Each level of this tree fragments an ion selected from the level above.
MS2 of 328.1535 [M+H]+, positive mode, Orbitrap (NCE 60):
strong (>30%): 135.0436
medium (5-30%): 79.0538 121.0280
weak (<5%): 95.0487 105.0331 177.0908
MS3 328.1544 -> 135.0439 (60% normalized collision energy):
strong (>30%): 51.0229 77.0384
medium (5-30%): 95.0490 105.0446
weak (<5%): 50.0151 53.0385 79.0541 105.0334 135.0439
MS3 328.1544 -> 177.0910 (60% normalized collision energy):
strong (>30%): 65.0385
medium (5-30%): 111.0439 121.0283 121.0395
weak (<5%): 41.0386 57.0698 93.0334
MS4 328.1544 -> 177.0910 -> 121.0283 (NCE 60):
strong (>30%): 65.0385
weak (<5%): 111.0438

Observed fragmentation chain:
C19H22NO4+ -(C11H15NO2)-> C8H7O2+
C19H22NO4+ -(C8H9NO2)-> C11H13O2+ -(C4H8)-> C7H5O2+
1. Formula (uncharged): C19H21NO4
2. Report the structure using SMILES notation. CCCCOc1ccc(C(=O)NCc2ccc3c(c2)OCO3)cc1
